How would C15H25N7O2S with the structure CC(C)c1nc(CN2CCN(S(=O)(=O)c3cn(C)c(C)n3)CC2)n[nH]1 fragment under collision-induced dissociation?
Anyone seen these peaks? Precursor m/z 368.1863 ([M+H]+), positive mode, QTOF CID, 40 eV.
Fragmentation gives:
strong, above 30% of base peak | 257.1070 [C10H17N4O2S+], 202.0651, 167.1296 [C8H15N4+], 159.0227, 109.0768 [C6H9N2+], 98.0840 [C5H10N2+], 97.0764 [C5H9N2+]
medium, 5-30% | 153.1136 [C7H13N4+]
CCS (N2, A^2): 185.8
